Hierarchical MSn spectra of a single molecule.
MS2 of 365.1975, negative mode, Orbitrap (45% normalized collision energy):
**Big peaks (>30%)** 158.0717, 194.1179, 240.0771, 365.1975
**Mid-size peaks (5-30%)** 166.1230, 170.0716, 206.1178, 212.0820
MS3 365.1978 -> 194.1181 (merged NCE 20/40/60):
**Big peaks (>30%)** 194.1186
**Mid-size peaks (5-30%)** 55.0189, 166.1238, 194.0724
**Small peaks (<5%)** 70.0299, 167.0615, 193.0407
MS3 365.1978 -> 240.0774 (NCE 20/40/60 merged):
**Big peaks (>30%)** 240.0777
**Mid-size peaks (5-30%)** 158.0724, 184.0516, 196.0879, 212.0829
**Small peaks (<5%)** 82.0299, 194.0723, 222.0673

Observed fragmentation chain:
C21H25N4O2- -(C10H9N3)-> C11H16NO2-
C21H25N4O2- -(C8H15N)-> C13H10N3O2-
- Which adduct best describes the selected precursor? [M-H]-
- Which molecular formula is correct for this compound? C21H26N4O2
- Putative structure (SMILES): CC1CCC(N2CC(C(=O)Nc3cn[nH]c3-c3ccccc3)CC2=O)CC1
